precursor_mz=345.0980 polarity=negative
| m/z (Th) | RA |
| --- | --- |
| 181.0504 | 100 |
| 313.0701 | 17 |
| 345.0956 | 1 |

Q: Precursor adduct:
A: [M-H]-
Q: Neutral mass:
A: 346.1053
Q: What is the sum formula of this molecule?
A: C18H18O7
Q: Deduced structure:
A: COC(=O)c1cc(O)cc(OC)c1C(=O)c1c(O)cc(C)cc1OC
Q: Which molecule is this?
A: Monomethylsulochrin
Q: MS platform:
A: Orbitrap ID-X
Q: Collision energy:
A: 20% (normalized)
